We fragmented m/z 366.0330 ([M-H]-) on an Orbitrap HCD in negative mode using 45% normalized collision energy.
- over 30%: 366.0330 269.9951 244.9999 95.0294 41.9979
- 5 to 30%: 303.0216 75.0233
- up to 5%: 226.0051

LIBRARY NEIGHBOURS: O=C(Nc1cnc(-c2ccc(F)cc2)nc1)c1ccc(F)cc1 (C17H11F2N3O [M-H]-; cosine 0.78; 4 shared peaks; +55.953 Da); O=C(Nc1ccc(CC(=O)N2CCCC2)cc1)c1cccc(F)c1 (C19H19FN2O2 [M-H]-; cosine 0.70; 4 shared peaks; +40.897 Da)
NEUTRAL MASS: 367.0411
FORMULA: C20H11ClFNO3
FRAGMENTS: 269.9951 C14H5ClNO3-, 226.0051 C13H5ClNO-, 95.0294 C6H4F-, 75.0233 C6H3-, 41.9979 CNO-
DIAGNOSTIC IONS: 41.9979 = cyanate
RDBE: 15
SMILES: c1cc(Cl)c2oc3cc(NC(=O)c4cccc(F)c4)ccc3c(=O)c2c1
NAME: N-(5-chloro-9-oxo-9H-xanthen-3-yl)-3-fluorobenzamide
